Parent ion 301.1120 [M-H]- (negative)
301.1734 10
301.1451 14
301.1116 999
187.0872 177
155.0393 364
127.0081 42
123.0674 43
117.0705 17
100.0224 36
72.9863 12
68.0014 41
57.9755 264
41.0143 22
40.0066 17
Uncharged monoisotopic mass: 302.1201. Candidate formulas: C13H20FN2O3P (-0.9 ppm), C8H15FN10S (+2.3 ppm), C15H18N4OS (-2.8 ppm), C15H15FN4O2 (+4.5 ppm); 20 CHNOPSFCl formulas within 5 ppm. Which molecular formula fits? C15H18N4OS. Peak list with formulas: 155.0393 C5H7N4S-; 127.0081 C3H3N4S-; 123.0674 C5H7N4-. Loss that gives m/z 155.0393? C10H10O. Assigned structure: CCC(C(=O)Nc1nnc2n1CCCS2)c1ccccc1. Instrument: Orbitrap ID-X, MSn scans merged into one pseudo-MS2. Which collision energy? stepped or merged NCE 20/40/45/60.
